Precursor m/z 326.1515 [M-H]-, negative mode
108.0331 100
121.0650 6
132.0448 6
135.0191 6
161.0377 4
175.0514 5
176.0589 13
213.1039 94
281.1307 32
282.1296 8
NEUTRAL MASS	327.1583
CANDIDATE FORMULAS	C10H23ClFN7O2 (+0.6 ppm), C18H21N3O3 (+1.5 ppm), C14H25F3NO2P (+3.9 ppm); 36 CHNOPSFCl formulas within 10 ppm
FORMULA	C18H21N3O3
GROUPS	amide; alcohol; primary amine; benzene ring; pyridine
SMILES	C(=O)(Nc1ccc(Oc2cccc(C)c2C)nc1)C1(N)CC(O)C1
INSTRUMENT	Bruker timsTOF Pro 2
COLLISION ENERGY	40 eV
CCS	191.1
